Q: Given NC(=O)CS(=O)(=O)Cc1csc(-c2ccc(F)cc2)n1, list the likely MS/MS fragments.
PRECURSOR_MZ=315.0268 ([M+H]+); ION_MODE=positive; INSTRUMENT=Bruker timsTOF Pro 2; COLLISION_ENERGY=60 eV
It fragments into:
small peaks [<5%] at m/z 145.0104 [C9H5S+]	148.0547	192.0283 [C10H7FNS+].
mid-size peaks [5-30%] at m/z 70.9957	95.0296 [C6H4F+]	165.0176	193.0366.
big peaks [>30%] at m/z 122.0406.
Collision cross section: 163.4
